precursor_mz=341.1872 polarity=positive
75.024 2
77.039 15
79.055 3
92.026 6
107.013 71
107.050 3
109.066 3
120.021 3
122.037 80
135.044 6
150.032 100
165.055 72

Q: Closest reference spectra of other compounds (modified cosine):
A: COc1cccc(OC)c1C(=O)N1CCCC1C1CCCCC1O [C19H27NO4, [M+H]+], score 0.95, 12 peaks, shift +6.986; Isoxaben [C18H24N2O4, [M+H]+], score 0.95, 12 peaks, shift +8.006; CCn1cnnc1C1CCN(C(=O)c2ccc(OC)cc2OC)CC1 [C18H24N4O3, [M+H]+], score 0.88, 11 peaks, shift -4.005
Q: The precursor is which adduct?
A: [M+H]+
Q: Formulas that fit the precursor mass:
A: C15H27F3N2OS (+0.9 ppm), C20H24N2O3 (+3.6 ppm), C18H21FN6 (-3.7 ppm), C13H29FN4OS2 (+9.5 ppm); 40 CHNOPSFCl formulas within 10 ppm
Q: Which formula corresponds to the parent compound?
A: C20H24N2O3
Q: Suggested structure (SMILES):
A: COc1cccc(OC)c1C(=O)N1CCCC(Nc2ccccc2)C1
Q: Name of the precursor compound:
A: 1-(2,6-dimethoxybenzoyl)-N-phenylpiperidin-3-amine
Q: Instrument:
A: Bruker timsTOF Pro 2
Q: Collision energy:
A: 60 eV
Q: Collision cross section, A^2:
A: 179.1
